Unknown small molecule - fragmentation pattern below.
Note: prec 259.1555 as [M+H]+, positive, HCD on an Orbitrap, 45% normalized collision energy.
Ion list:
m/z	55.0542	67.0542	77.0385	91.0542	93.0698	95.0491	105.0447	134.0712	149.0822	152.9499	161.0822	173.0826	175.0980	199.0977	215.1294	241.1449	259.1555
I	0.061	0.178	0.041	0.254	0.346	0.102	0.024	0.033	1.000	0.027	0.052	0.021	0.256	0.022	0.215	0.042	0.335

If [M+H]+ is correct, the neutral compound is 259.1555 - 1.0073 = 258.1482 Da.
5 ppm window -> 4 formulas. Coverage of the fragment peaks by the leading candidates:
C14H18N4O +0.6 ppm, 99%
C14H26S2 +2.4 ppm, 22%
C11H19FN4O2 -3.8 ppm, 46%
On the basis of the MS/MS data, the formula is C14H18N4O (+0.6 ppm; 8 rings and double bonds).
Proposed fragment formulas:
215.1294 C12H15N4+, loss of C2H4O
175.0980 C9H11N4+, loss of C5H8O
149.0822 C7H9N4+, loss of C7H10O
93.0698 C7H9+, loss of C7H10N4O
91.0542 C7H7+, loss of C7H12N4O
The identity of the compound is c1(C#N)c(N2C3CCC2CC(O)C3)nnc(C)c1C, formula C14H18N4O.
